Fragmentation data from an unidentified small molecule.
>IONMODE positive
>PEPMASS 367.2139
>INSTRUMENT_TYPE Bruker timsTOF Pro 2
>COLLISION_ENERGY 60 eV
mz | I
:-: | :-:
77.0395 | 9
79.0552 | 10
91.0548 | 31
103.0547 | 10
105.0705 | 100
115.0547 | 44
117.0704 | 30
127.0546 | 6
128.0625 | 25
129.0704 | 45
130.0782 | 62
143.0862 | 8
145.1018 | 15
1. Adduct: [M+H]+
2. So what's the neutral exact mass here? 366.2056
3. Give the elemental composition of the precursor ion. C21H27N4O2+
4. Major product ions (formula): 145.1018 C11H13+; 130.0782 C10H10+; 129.0704 C10H9+; 128.0625 C10H8+; 117.0704 C9H9+; 115.0547 C9H7+; 105.0705 C8H9+; 91.0548 C7H7+
5. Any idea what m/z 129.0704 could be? C10H9+
6. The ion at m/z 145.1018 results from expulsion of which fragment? C10H14N4O2
7. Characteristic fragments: 91.0548 = benzyl/tropylium; 77.0395 = phenyl
8. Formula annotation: C21H26N4O2
9. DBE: 11
10. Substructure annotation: amide; benzene ring
11. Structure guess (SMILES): Cc1ccccc1C1CC(N(C(=O)c2cn(C3CCOC3)nn2)C2CC2)C1
